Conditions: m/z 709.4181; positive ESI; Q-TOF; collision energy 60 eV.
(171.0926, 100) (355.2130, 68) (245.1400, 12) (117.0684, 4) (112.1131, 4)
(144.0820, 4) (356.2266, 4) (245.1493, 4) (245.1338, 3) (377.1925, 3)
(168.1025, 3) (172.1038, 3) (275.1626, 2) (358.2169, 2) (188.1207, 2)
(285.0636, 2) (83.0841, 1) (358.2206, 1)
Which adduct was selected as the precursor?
[2M+H]+
Mass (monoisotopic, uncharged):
354.2056
Predicted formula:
C20H26N4O2
Structural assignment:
CC(NC(=O)CNC(=O)C1CCCCC1)c1ccc(-n2ccnc2)cc1
